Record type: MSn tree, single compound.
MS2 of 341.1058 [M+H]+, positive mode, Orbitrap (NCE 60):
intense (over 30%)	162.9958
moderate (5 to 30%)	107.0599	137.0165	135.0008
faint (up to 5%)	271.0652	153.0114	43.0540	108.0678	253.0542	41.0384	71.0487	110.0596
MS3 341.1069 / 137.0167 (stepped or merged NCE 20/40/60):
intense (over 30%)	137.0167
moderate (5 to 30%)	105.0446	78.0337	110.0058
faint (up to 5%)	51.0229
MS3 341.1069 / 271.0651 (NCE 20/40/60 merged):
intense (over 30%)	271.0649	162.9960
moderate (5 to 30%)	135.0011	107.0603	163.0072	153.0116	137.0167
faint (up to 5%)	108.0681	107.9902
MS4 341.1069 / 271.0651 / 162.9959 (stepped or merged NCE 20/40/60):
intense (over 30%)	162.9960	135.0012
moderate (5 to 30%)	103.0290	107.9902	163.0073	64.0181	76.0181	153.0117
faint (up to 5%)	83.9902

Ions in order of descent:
C17H17N4O2S+, minus C11H12N2O2 gives C6H5N2S+
C17H17N4O2S+, minus C4H6O gives C13H11N4OS+, minus C6H8N2 gives C7H3N2OS+
Molecular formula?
C17H16N4O2S
Structure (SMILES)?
CCCC(=O)Nc1ccc(NC(=O)c2ccc3nsnc3c2)cc1
